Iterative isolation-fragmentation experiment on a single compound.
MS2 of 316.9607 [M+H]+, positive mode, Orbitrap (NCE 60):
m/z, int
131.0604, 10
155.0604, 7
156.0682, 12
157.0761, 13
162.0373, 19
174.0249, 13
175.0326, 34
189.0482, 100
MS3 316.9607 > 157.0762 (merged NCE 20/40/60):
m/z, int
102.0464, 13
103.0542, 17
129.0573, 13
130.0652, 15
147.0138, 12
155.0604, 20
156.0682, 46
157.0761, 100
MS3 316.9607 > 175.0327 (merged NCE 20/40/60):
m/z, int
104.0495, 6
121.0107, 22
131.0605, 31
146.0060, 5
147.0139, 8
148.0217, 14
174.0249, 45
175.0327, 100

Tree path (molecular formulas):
C10H10IN2S+ -(CH3I)-> C9H7N2S+
Q: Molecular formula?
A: C10H9IN2S
Q: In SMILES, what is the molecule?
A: Cc1sc(C)c(-c2ccncn2)c1I
